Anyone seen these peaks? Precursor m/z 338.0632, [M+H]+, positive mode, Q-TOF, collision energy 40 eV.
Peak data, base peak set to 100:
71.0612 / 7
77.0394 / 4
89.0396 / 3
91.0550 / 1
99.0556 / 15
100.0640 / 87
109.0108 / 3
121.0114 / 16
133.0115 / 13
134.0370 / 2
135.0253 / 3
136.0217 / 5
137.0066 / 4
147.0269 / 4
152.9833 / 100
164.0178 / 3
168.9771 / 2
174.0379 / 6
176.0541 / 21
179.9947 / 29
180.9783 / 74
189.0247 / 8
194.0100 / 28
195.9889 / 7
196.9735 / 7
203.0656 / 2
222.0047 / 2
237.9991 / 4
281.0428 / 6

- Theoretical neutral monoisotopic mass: 337.0555
- Which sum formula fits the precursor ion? C14H16N3O3S2+
- Main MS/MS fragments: 195.9889 C8H6NOS2+; 194.0100 C9H8NS2+; 179.9947 C8H6NS2+; 176.0541 C10H10NS+; 174.0379 C10H8NS+; 100.0640 C4H8N2O+; 99.0556 C4H7N2O+; 71.0612 C3H7N2+
- What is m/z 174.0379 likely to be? C10H8NS+
- Seeing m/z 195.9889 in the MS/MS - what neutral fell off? C6H10N2O2
- Characteristic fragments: 77.0394 = phenyl
- Based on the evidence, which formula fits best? C14H15N3O3S2
- Count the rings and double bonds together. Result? 9
- Functional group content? lactam, sulfonamide, benzene ring, piperazine, thiazole
- Molecular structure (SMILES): Cc1nc(S(=O)(=O)N2CCNC(=O)C2)c(-c2ccccc2)s1
